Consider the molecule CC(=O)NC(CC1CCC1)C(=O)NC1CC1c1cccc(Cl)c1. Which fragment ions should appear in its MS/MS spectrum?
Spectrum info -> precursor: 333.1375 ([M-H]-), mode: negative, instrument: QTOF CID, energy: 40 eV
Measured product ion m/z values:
> {130.0661, 6}
> {141.1030, 4}
> {149.0156, 3}
> {166.0426, 8}
> {166.0872, 4}
> {221.0483, 5}
> {246.0696, 5}
> {263.0959, 9}
> {264.1168, 3}
> {291.1280, 100}
Ion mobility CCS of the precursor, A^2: 186.2
